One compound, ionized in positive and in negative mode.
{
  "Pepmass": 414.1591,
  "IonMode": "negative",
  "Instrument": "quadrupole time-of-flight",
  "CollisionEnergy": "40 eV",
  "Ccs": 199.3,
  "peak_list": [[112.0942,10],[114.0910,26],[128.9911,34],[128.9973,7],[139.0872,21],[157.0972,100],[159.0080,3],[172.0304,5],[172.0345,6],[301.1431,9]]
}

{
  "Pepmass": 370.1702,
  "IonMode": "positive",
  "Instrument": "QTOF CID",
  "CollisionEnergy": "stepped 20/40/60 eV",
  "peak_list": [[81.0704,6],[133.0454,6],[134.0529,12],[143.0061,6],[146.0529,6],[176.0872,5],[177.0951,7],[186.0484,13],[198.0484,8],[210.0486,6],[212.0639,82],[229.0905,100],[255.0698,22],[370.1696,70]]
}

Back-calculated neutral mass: 369.1609 from 414.1591 as [M+HCOO]-, 369.1629 from 370.1702 as [M+H]+.
Question: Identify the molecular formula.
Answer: C18H25ClFN3O2
Question: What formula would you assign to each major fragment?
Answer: from the [M+HCOO]- precursor, 157.0972 C7H13N2O2-, 139.0872 C7H11N2O-, 128.9911 C6H3ClF-, 114.0910 C6H12NO-
Question: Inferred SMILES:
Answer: CN1CCC(NC(=O)NCC2CCC(O)C2)C1c1ccc(Cl)c(F)c1
Question: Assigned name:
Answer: 3-[2-(4-chloro-3-fluorophenyl)-1-methylpyrrolidin-3-yl]-1-[(3-hydroxycyclopentyl)methyl]urea
